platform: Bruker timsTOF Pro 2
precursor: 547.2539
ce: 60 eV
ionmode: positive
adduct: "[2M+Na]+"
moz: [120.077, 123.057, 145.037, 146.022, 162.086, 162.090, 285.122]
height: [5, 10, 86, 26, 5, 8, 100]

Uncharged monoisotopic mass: 262.1317. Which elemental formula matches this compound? C14H18N2O3. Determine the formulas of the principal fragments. 285.122 C14H18N2NaO3+, 146.022 C6H5NNaO2+, 145.037 C6H6N2NaO+. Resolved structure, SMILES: O=C(O)CC1(NC(=O)c2ccccn2)CCCCC1.
